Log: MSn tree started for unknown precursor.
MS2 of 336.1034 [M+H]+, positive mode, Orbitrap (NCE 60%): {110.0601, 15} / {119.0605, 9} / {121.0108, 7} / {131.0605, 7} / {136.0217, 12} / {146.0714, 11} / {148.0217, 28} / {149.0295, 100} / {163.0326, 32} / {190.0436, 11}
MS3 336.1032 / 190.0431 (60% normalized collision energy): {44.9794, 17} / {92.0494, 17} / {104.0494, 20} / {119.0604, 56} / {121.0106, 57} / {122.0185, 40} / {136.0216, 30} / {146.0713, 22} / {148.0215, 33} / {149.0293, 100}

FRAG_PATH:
C16H14N7S+, minus C7H6N4 gives C9H8N3S+
Question: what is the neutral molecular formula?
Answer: C16H13N7S
Question: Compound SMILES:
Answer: Cc1cccnc1Nc1nc(-c2cccc(-n3cnnn3)c2)cs1
